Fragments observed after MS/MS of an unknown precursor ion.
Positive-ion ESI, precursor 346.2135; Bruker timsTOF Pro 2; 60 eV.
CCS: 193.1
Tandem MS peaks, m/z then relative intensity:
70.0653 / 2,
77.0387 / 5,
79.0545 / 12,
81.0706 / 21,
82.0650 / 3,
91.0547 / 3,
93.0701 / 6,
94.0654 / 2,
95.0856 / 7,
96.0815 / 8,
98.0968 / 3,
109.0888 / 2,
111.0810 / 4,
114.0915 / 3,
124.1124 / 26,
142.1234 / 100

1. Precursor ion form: [M+H]+
2. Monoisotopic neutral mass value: 345.2052
3. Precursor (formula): C19H28N3O3+
4. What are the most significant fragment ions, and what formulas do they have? 142.1234 C8H16NO+, 124.1124 C8H14N+, 96.0815 C6H10N+, 81.0706 C6H9+, 79.0545 C6H7+
5. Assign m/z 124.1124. C8H14N+
6. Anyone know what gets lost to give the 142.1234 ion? C11H12N2O2
7. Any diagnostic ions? 77.0387 = phenyl
8. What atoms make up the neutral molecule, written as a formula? C19H27N3O3
9. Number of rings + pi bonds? 8
10. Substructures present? amide, alcohol, tertiary amine, benzene ring, piperidine
11. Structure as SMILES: O=C(CN1CCCC(CCO)C1)Nc1ccccc1C(=O)NC1CC1
